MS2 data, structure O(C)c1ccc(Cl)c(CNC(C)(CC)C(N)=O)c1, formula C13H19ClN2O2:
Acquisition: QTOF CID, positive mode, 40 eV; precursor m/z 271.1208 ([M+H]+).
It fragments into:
m/z (Th);Intensity (%)
155.0267;100
125.0162;25
91.0547;7
89.0390;3
140.0030;2
